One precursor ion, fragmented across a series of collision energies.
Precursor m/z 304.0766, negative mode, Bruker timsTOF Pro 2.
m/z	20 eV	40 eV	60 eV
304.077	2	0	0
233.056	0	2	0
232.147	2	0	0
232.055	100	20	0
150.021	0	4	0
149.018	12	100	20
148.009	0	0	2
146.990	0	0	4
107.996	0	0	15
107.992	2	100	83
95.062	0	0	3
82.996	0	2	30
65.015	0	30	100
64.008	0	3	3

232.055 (C11H10N3OS-) rules the low-energy spectrum, and 65.015 (C3HN2-) rules the high-energy one.
Adduct: [M-H]-
Fragments: 232.055 C11H10N3OS-, 149.018 C7H5N2S-, 82.996 C4H3S-, 65.015 C3HN2-
Formula: C14H15N3O3S
Smiles: O=C(O)CCN(C(=O)c1cc(-c2cccs2)[nH]n1)C1CC1
